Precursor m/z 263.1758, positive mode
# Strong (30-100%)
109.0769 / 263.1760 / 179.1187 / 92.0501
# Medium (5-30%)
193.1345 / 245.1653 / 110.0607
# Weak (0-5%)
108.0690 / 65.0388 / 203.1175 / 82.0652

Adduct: [M+H]+
Candidate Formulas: C15H22N2O2 (+1.5 ppm), C10H23ClN6 (+4.8 ppm), C13H27O3P (-4.8 ppm), C14H27ClO2 (-5.5 ppm), C8H19FN8O (+7.4 ppm); 7 CHNOPSFCl formulas within 10 ppm
Formula: C15H22N2O2
Fragments: 179.1187 C10H15N2O+, 109.0769 C6H9N2+, 92.0501 C6H6N+
Smiles: CCCCC(=O)Nc1cccc(NC(=O)C(C)C)c1
Instrument: Bruker timsTOF Pro 2
Collision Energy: 20/40/60 eV combined
Ccs: 168.2
